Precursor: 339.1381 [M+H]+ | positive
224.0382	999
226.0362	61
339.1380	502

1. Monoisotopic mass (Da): 338.1300
2. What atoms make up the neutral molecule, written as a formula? C16H22N2O4S
3. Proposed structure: CC1CN(C(=O)c2cccc(N3CCCS3(=O)=O)c2)C(C)CO1
4. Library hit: 2-[3-(2,5-dimethylmorpholine-4-carbonyl)phenyl]-1lambda6,2-thiazolidine-1,1-dione
5. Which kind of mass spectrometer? Bruker timsTOF Pro 2
6. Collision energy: 20 eV
7. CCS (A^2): 175.3
